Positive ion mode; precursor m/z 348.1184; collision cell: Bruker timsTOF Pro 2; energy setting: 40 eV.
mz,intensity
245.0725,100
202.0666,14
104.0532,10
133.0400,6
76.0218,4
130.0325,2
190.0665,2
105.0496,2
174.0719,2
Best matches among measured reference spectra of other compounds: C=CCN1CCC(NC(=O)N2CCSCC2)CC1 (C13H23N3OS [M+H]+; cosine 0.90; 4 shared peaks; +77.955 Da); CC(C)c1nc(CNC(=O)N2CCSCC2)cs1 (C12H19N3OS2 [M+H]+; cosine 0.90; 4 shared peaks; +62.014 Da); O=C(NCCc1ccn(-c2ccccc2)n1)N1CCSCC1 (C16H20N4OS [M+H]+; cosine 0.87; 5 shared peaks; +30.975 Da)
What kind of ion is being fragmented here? [M+H]+
Which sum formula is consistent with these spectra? C17H18FN3O2S
Product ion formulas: 245.0725 C13H10FN2O2+, 202.0666 C12H9FNO+, 133.0400 C7H5N2O+, 104.0532 C4H10NS+, 76.0218 C2H6NS+
Proposed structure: O=C(NCc1ccc(Oc2ccc(F)cc2)nc1)N1CCSCC1
